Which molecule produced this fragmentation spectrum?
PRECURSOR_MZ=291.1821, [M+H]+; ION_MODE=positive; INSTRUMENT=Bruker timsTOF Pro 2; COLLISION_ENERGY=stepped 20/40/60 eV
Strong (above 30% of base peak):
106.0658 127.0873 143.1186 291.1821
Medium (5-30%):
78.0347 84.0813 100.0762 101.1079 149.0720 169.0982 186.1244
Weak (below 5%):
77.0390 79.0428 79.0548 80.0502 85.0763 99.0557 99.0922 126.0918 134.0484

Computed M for [M+H]+: 291.1821 - 1.0073 = 290.1748
Got 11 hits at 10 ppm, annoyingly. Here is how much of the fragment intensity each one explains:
C15H22N4O2 +1.9 ppm, 99%
C12H23FN4O3 -2.1 ppm, 58%
C13H27N2O3P -3.8 ppm, 55%
C8H19FN10O +7.2 ppm, 85%
C12H26N4O2S -9.7 ppm, 56%
Alternative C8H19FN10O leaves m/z 169.0982 unexplained; C15H22N4O2 annotates it as C8H13N2O2+.
Chosen: C15H22N4O2. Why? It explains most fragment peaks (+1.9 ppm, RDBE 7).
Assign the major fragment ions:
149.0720 C8H9N2O+, loss of C7H14N2O
143.1186 C7H15N2O+, loss of C8H8N2O
127.0873 C6H11N2O+, loss of C9H12N2O
106.0658 C7H8N+, loss of C8H15N3O2
101.1079 C5H13N2+, loss of C10H10N2O2
Substructures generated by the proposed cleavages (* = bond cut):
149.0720 *C(=O)NC(C)c1cccnc1
143.1186 *N1CCCN(C(C)=O)CC1
106.0658 *C(C)c1cccnc1
101.1079 *N1CCCN(*)CC1
In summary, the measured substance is CC(=O)N1CCCN(C(=O)NC(C)c2cccnc2)CC1, of composition C15H22N4O2.
